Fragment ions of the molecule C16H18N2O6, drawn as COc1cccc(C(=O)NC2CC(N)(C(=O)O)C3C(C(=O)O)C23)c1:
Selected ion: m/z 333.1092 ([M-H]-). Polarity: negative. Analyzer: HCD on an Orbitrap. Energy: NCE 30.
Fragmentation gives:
strong (>30%): 138.056 150.056
medium (5-30%): 41.998 271.109 289.120
weak (<5%): 94.066 243.114 333.110
